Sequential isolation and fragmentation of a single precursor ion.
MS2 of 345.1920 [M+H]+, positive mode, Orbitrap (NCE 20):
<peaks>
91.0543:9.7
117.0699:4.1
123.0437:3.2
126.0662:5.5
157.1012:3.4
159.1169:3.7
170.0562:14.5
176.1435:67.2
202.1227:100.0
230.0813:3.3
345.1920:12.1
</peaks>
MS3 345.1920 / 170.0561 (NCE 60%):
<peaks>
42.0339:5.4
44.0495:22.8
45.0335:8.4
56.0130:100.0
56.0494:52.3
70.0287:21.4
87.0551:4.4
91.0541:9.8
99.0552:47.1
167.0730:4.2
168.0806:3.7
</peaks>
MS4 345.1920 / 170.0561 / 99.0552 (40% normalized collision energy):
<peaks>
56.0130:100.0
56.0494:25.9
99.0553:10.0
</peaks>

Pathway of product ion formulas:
C18H25N4O3+, minus C12H17N gives C6H8N3O3+, minus C2HNO2 gives C4H7N2O+
FORMULA: C18H24N4O3
SMILES: O=C(NCCN1C(=O)CNC1=O)N1CCC(Cc2ccccc2)CC1
NAME: 4-benzyl-N-[2-(2,5-dioxoimidazolidin-1-yl)ethyl]piperidine-1-carboxamide
